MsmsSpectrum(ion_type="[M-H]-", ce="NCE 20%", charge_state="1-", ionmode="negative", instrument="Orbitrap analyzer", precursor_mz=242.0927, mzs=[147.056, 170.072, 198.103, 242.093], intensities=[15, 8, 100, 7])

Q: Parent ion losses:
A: CO2 (carbon dioxide) to 198.103
Q: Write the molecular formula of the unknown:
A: C13H13N3O2
Q: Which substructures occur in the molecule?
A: carboxylic acid, benzene ring, pyrrolidine, pyrimidine
Q: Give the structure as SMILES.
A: O=C(O)C1CCCN1c1ncnc2ccccc12
